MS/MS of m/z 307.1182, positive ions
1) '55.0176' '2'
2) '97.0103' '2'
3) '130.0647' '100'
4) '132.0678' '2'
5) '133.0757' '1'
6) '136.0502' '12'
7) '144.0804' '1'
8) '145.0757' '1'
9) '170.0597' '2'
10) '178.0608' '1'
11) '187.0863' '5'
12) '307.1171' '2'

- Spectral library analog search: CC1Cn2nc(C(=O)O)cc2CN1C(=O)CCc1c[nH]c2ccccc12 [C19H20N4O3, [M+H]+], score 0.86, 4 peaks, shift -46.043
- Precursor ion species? [M+H]+
- Candidate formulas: C13H19FO7 (-1.8 ppm), C9H15F5N4O2 (-1.9 ppm), C17H14N4O2 (-2.5 ppm), C14H20F2O3S (+2.6 ppm), C10H19FN6S2 (+4.1 ppm); 23 CHNOPSFCl formulas within 5 ppm
- What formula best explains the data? C17H14N4O2
- What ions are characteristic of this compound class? 130.0647 = indolylmethyl (quinolinium)
- Identified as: 5-{5-[2-(1H-INDOL-3-YL)ETHYL]-1,2,4-OXADIAZOL-3-YL}-1,2-DIHYDROPYRIDIN-2-ONE
- Please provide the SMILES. O=c1ccc(-c2noc(CCc3c[nH]c4ccccc34)n2)c[nH]1
- Instrument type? Orbitrap ID-X
- Collision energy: NCE 30%
